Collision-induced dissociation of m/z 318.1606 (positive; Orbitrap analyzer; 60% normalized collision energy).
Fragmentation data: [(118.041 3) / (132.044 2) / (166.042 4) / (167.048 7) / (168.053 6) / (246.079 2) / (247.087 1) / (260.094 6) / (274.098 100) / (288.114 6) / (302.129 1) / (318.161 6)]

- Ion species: [M]+
- Calculated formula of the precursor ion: C20H20N3O+
- Annotate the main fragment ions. 288.114 C18H14N3O+; 274.098 C17H12N3O+; 260.094 C17H12N2O+
- What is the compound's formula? C20H20N3O+
- Structural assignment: CC[N+](CC)=c1ccc2nc3c(cc(N)c4ccccc43)oc-2c1
- Identify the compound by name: nile blue(1+)
